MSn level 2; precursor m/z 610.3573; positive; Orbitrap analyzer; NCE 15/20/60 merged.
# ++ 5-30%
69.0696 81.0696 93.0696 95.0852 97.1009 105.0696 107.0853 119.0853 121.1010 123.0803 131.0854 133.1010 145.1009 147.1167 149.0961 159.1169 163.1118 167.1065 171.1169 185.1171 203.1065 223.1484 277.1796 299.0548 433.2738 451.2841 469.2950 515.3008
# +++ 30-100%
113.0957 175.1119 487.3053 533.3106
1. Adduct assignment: [M+NH4]+
2. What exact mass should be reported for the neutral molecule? 592.3247
3. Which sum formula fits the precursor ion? C32H52NO10+
4. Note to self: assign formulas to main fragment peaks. 533.3106 C30H45O8+, 487.3053 C29H43O6+, 175.1119 C12H15O+
5. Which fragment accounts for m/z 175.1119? C12H15O+
6. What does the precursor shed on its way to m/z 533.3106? C2H7NO2
7. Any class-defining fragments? 69.0696 = prenyl cation
8. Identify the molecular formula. C32H48O10
9. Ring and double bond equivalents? 9
10. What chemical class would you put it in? Lipids and lipid-like molecules > Prenol lipids > Triterpenoids
11. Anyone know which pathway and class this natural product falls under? Terpenoids; Triterpenoids
12. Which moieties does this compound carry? carboxylic acid; ester; ketone; alcohol
13. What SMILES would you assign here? CC(=O)OC(C)(C)CCC(=O)C(C)(O)C1C(O)CC2(C)C3CC=C(C(C)(C)C(=O)O)C(CC(=O)O)C3(C)C(=O)CC12C
